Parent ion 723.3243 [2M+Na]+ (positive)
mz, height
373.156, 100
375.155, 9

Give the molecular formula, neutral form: C18H26N2O3S. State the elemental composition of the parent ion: C36H52N4NaO6S2+. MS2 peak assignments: 373.156 C18H26N2NaO3S+. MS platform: Bruker timsTOF Pro 2. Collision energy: 20/40/60 eV combined. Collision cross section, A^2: 277.0.
